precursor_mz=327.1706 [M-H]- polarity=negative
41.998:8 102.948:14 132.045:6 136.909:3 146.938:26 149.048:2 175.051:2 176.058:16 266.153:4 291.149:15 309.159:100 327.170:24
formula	C19H24N2O3
fragments	309.159 C19H21N2O2-; 291.149 C19H19N2O-; 266.153 C18H20NO-; 176.058 C9H8N2O2-; 132.045 C8H6NO-; 41.998 CNO-
neutral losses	H2O (water) to 309.159, H4O2 (two waters) to 291.149
smiles	CC(CCc1ccccc1)NCC(O)c1ccc(O)c(C(N)=O)c1
name	labetalol
instrument	Orbitrap ID-X
collision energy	NCE 30
